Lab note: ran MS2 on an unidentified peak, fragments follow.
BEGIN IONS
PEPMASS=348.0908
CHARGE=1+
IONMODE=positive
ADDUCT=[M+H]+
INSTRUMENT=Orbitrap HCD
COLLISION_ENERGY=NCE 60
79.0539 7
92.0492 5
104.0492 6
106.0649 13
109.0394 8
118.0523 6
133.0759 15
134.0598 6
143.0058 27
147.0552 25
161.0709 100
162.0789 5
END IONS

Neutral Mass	347.0837
Fragments	161.0709 C9H9N2O+; 147.0552 C8H7N2O+; 143.0058 C7H5ClF+; 134.0598 C8H8NO+; 133.0759 C8H9N2+; 118.0523 C7H6N2+; 104.0492 C7H6N+; 92.0492 C6H6N+
Formula	C17H15ClFN3O2
Rdbe	11
Groups	amide, benzene ring, furan, pyrazole, aryl fluoride, aryl chloride
Smiles	Cn1nccc1-c1ccc(CNC(=O)Cc2c(F)cccc2Cl)o1
